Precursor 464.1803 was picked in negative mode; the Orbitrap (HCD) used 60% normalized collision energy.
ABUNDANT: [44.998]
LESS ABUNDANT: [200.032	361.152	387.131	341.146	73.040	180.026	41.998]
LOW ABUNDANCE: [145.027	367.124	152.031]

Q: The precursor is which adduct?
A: [M+HCOO]-
Q: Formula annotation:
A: C22H24F3N3O2
Q: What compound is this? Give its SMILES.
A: CNC(=O)N1CCCC(c2cccc(C(=O)NCc3ccc(C(F)(F)F)cc3)c2)C1
Q: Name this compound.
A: N-METHYL-3-[3-({[4-(TRIFLUOROMETHYL)PHENYL]METHYL}CARBAMOYL)PHENYL]PIPERIDINE-1-CARBOXAMIDE
